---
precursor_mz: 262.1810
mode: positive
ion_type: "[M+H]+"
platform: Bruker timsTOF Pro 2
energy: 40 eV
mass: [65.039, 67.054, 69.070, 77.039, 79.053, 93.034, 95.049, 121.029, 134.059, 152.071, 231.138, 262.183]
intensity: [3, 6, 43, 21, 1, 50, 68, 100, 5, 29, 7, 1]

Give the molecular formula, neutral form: C16H23NO2
Give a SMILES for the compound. CNC(=O)c1cccc(OCCCC2CCCC2)c1
